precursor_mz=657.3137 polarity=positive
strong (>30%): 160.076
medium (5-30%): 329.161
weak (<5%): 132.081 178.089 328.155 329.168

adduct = [2M+H]+
formula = C17H20N4O3
fragments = 329.161 C17H21N4O3+; 160.076 C10H10NO+; 132.081 C9H10N+
smiles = OC1CC(c2nc(C)no2)N(C(=O)c2ccc3c(c2)N(C)CC3)C1
name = (3R,5R)-5-(3-methyl-1,2,4-oxadiazol-5-yl)-1-(1-methyl-2,3-dihydro-1H-indole-6-carbonyl)pyrrolidin-3-ol
instrument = Bruker timsTOF Pro 2
collision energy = 40 eV
ccs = 243.8
